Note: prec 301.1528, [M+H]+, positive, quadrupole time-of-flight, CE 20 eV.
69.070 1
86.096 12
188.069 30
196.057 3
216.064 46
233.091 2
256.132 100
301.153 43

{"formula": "C15H19F3N2O", "smiles": "CC(NCC1CCC1)(C(N)=O)c1cccc(C(F)(F)F)c1"}
